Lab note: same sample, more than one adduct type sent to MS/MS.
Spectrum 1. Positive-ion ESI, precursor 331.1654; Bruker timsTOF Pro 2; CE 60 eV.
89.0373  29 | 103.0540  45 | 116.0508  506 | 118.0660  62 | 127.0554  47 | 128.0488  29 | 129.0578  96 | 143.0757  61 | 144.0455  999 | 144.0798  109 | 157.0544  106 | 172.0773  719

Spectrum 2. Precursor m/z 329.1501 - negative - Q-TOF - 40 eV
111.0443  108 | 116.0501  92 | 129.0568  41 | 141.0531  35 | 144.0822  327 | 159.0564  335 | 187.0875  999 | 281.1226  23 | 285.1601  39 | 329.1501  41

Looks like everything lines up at 330.1581 from 331.1654 as [M+H]+, 330.1574 from 329.1501 as [M-H]- neutral.
Formula	C18H22N2O4
Fragments	from the [M+H]+ precursor, 172.0773 C11H10NO+; 157.0544 C10H7NO+; 144.0455 C9H6NO+; 129.0578 C9H7N+; 116.0508 C8H6N+
Smiles	CCn1cc(C(=O)NC2(CC(=O)O)CCOCC2)c2ccccc21
Name	2-[4-(1-ethyl-1H-indole-3-amido)oxan-4-yl]acetic acid
